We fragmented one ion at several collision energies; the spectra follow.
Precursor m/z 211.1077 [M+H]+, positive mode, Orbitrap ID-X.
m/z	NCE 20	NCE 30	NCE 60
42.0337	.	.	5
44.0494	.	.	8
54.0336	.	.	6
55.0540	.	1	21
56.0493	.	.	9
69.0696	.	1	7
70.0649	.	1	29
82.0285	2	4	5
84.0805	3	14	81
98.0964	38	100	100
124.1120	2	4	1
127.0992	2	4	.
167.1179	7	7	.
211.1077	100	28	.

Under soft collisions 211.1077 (C10H15N2O3+) leads; under hard collisions 98.0964 (C6H12N+) leads.
- Assign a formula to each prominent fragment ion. 98.0964 C6H12N+; 84.0805 C5H10N+; 70.0649 C4H8N+; 55.0540 C4H7+
- What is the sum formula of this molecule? C10H14N2O3
- Can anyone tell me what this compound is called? 5-(Piperidin-1-ylmethyl)isoxazole-3-carboxylic acid
- Propose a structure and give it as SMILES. O=C(O)c1cc(CN2CCCCC2)on1
